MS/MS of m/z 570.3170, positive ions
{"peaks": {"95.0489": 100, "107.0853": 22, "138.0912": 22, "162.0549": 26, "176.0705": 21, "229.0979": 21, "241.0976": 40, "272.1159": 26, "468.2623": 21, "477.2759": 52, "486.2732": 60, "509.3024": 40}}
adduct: [M+H-H2O]+
candidate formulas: C31H45N3O8 (-0.6 ppm), C27H53Cl2FN3O3P (+2.9 ppm), C27H55ClNO6PS (+4.5 ppm), C30H54NO4PS2 (-4.9 ppm); 139 CHNOPSFCl formulas within 5 ppm
formula: C31H45N3O8
class: Phenylpropanoids and polyketides > Macrolactams
smiles: C=CCNc1c(O)cc2c(O)c1CC(C)CC(OC)C(O)C(C)C=C(C)C(OC(N)=O)C(OC)C=CC=C(C)C(=O)N2
name: Retaspimycin
instrument: Orbitrap ID-X, MSn scans merged into one pseudo-MS2
collision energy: NCE 15/20/40/60 merged
